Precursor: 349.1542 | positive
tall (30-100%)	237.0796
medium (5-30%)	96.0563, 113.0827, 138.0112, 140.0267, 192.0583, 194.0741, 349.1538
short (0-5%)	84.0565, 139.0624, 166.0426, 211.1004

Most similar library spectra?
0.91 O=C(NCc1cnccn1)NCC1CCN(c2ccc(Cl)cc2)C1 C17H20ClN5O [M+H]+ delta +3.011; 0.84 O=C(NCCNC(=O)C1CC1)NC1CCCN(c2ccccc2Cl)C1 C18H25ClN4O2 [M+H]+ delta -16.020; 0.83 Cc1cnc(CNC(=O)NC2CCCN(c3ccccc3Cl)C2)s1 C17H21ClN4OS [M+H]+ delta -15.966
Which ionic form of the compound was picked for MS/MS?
[M+H]+
Calculate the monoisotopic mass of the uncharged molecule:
348.1465
Suggest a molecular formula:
C16H21ClN6O
Main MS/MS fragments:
237.0796 C12H14ClN2O+, 194.0741 C11H13ClN+, 192.0583 C11H11ClN+, 140.0267 C7H7ClN+, 138.0112 C7H5ClN+, 113.0827 C4H9N4+, 96.0563 C4H6N3+
Structure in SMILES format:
Cc1n[nH]c(CNC(=O)NCC2CCN(c3ccccc3Cl)C2)n1
MS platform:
Bruker timsTOF Pro 2
Energy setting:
stepped 20/40/60 eV
CCS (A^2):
179.7
